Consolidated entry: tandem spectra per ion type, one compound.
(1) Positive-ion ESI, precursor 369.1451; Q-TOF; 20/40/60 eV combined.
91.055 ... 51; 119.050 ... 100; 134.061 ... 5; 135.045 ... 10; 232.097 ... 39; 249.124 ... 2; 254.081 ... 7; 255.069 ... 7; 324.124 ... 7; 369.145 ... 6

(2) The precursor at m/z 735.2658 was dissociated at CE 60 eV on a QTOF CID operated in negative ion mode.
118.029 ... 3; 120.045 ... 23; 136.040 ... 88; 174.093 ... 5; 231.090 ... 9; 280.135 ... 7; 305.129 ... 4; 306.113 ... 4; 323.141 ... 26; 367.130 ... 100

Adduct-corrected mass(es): 368.1378 from 369.1451 as [M+H]+; 368.1365 from 735.2658 as [2M-H]-.
FORMULA: C20H20N2O5
FRAGMENTS: from the [M+H]+ precursor, 254.081 C15H12NO3+; 232.097 C13H14NO3+; 135.045 C8H7O2+; 119.050 C8H7O+; 91.055 C7H7+
SMILES: NC(=O)c1ccccc1OCc1cccc(C(=O)N2CCCC2C(=O)O)c1
